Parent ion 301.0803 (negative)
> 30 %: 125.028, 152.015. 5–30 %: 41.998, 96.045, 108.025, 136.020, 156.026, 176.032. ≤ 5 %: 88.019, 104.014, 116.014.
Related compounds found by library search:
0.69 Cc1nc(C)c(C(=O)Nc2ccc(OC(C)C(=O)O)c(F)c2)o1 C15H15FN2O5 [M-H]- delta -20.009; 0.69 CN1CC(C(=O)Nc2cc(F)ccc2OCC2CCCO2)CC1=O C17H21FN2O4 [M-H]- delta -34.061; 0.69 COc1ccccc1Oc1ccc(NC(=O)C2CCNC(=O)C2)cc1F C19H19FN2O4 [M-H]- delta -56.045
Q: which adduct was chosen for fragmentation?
[M-H]-
Molecular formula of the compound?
C13H13F3N2O3
Elemental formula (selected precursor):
C13H12F3N2O3-
Deduced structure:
O=C1CCCC(C(=O)Nc2ccc(OC(F)F)c(F)c2)N1
MS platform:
Orbitrap ID-X
Which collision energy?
60% (normalized)
